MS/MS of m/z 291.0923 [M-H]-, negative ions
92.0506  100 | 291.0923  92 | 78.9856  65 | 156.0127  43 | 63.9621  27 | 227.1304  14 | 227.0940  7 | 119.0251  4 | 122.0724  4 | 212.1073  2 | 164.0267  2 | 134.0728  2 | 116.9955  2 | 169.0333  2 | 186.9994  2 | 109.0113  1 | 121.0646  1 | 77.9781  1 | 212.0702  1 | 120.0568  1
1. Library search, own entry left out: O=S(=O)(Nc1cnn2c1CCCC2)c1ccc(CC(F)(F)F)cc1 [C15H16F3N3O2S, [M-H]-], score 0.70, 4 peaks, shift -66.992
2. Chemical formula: C13H16N4O2S
3. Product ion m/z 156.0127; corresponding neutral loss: C7H9N3
4. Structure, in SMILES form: CCc1cc(NCc2ccc(S(C)(=O)=O)nc2)ncn1
5. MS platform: Orbitrap ID-X, MSn scans merged into one pseudo-MS2
6. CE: merged NCE 20/30/40/45/60
